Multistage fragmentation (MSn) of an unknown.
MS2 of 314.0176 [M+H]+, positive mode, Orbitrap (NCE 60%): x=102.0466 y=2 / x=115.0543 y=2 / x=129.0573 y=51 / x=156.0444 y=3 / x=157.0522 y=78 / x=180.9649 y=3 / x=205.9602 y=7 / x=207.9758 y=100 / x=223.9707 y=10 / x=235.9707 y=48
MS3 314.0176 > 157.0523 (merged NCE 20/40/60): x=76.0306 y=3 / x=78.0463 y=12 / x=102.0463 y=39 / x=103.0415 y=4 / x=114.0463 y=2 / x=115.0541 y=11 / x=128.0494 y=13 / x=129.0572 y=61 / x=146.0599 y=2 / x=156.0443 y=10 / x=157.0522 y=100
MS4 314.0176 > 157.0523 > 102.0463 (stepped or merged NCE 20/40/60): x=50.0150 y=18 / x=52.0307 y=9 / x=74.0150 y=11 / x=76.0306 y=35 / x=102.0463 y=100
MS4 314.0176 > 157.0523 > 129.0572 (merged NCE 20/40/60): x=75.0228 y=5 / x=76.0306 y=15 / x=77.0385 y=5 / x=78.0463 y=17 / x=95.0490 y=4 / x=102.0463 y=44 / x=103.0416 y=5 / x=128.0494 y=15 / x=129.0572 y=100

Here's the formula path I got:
C16H13BrNO+ -(C6H6Br)-> C10H7NO+ -(C2HNO)-> C8H6+
C16H13BrNO+ -(C6H6Br)-> C10H7NO+ -(CO)-> C9H7N+
Q: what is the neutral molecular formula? C16H12BrNO. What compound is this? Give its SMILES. O=c1[nH]c2ccc(Br)cc2cc1Cc1ccccc1.
